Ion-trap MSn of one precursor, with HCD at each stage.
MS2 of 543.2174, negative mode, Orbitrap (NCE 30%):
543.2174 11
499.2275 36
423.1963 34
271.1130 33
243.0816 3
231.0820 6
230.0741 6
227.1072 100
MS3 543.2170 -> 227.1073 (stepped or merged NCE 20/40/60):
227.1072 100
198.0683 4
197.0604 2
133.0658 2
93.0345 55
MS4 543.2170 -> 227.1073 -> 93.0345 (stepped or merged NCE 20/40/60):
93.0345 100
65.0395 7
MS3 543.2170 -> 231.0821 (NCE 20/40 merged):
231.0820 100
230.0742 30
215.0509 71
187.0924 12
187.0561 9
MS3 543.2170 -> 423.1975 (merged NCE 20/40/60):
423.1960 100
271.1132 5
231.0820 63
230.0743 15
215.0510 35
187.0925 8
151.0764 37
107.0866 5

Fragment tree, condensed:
C33H32FO6- -(C18H17FO4)-> C15H15O2- -(C9H10O)-> C6H5O-
C33H32FO6- -(C19H20O4)-> C14H12FO2-
C33H32FO6- -(C7H4O2)-> C26H28FO4-
Question: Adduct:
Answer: [M-H]-
Question: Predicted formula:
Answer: C33H33FO6
Question: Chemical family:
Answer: Benzenoids > Benzene and substituted derivatives > Diphenylethers
Question: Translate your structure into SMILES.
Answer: c1(CCC)c(OCCCOc2cc(O)c(-c3ccc(F)cc3)cc2CC)cccc1Oc1ccccc1C(=O)O
Question: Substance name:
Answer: Etalocib
